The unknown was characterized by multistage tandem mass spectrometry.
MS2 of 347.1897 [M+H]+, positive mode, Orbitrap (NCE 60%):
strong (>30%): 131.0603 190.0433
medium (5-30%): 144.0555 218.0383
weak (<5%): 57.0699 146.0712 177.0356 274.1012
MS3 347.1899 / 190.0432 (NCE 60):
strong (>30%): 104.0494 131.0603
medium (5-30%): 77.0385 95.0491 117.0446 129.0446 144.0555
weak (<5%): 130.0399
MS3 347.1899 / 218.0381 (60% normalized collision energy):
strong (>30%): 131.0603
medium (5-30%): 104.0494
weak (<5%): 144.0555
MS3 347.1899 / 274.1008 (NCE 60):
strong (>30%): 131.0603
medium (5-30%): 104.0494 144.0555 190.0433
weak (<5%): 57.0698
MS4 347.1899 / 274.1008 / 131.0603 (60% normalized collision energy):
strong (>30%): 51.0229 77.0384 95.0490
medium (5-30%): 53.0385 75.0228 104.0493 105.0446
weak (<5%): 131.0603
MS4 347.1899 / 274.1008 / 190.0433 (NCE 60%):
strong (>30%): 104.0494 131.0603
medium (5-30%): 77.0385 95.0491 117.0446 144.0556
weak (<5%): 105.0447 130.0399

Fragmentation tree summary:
C18H27N4OS+, minus C9H19NO gives C9H8N3S+
C18H27N4OS+, minus C8H19N gives C10H8N3OS+
C18H27N4OS+, minus C4H11N gives C14H16N3OS+, minus C6H9NOS gives C8H7N2+
C18H27N4OS+, minus C4H11N gives C14H16N3OS+, minus C5H8O gives C9H8N3S+
Neutral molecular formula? C18H26N4OS. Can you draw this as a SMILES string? CCCCNc1nc(SCC(=O)NC(C)CC)nc2ccccc12.
